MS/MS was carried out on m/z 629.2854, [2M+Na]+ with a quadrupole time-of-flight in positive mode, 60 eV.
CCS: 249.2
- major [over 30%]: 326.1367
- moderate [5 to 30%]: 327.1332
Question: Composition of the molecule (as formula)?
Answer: C17H21NO4
Question: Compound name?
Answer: 3-(methoxymethyl)-N-(4-methyloxan-4-yl)-1-benzofuran-2-carboxamide
Question: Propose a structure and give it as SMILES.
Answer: COCc1c(C(=O)NC2(C)CCOCC2)oc2ccccc12
